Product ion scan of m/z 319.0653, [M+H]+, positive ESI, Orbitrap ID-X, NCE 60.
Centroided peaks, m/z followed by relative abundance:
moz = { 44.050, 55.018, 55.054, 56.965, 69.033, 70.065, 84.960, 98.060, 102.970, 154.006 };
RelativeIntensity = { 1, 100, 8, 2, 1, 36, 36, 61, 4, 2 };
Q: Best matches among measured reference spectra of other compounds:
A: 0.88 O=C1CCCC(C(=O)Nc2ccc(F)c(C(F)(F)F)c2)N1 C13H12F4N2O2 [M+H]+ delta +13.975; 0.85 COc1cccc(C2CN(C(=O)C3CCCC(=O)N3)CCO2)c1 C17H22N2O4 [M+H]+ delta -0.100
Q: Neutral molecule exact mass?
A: 318.0583
Q: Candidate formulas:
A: C13H13ClF2N2O3 (-0.8 ppm), C14H8F6N2 (-3.6 ppm), C22H7FN2 (-4.1 ppm), C14H8F2N4O3 (+5.0 ppm); 37 CHNOPSFCl formulas within 5 ppm
Q: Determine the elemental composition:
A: C13H13ClF2N2O3
Q: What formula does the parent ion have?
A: C13H14ClF2N2O3+
Q: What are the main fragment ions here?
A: 98.060 C5H8NO+, 70.065 C4H8N+, 55.018 C3H3O+
Q: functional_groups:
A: amide, lactam, benzene ring, aryl chloride
Q: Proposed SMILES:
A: O=C1CCCC(C(=O)Nc2ccc(Cl)cc2OC(F)F)N1
